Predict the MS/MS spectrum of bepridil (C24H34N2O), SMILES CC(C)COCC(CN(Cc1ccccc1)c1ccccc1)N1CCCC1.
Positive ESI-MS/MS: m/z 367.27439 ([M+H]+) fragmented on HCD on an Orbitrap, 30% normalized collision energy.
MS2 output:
84.08052 -> 1.00 | 91.05406 -> 0.05 | 184.16989 -> 0.84 | 196.11242 -> 0.12
